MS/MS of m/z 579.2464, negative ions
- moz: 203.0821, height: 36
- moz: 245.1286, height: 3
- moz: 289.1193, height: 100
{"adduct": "[2M-H]-", "formula": "C15H18N2O4", "smiles": "c1cc(C(=O)O)cc(C(=O)NC2CCN(C(C)C)C2=O)c1", "instrument": "Bruker timsTOF Pro 2", "collision_energy": "20/40/60 eV combined", "ccs": "236.0"}
